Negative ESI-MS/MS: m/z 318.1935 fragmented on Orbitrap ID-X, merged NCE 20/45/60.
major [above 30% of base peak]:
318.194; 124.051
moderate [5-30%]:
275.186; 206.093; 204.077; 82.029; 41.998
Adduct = [M-H]-
Formula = C16H25N5O2
Smiles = C1CN(c2nc(=O)cc(C)[nH]2)CCC1(C(N)=O)N1CCCCC1
